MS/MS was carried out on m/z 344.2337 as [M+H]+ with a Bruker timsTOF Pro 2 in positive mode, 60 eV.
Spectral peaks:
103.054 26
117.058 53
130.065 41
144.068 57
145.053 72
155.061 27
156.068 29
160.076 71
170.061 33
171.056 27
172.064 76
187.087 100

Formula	C20H29N3O2
Smiles	COc1cccc(-c2nn(C(C)(C)C)cc2CNC2CCC(O)C2)c1
